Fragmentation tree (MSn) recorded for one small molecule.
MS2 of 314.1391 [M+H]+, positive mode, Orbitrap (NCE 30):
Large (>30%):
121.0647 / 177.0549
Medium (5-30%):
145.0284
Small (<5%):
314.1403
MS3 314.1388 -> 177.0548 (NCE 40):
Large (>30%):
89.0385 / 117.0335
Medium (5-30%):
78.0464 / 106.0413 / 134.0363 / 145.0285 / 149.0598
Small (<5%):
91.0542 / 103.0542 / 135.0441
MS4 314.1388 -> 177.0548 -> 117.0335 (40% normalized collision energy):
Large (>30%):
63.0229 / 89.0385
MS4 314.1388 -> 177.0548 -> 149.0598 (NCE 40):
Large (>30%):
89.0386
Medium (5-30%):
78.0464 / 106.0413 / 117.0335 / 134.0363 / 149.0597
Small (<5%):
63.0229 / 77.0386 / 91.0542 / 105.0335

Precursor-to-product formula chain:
C18H20NO4+ -(C8H11NO)-> C10H9O3+ -(C2H4O2)-> C8H5O+
C18H20NO4+ -(C8H11NO)-> C10H9O3+ -(CO)-> C9H9O2+
formula: C18H19NO4
class: Benzenoids > Phenols > Methoxyphenols
smiles: COc1cc(C=CC(=O)NCCc2ccc(O)cc2)ccc1O
name: N-trans-Feruloyltyramine
